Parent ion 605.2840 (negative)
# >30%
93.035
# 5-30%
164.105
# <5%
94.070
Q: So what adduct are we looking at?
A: [2M-H]-
Q: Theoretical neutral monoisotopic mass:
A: 303.1471
Q: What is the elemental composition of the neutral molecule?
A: C17H21NO4
Q: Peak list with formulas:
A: 93.035 C6H5O-
Q: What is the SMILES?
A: C1C(C(=O)NC(C)(COc2ccccc2)C(=O)O)C1C1CC1
Q: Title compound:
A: 2-({[1,1'-bi(cyclopropane)]-2-yl}formamido)-2-methyl-3-phenoxypropanoic acid
Q: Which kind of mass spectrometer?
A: Bruker timsTOF Pro 2
Q: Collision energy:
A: 60 eV
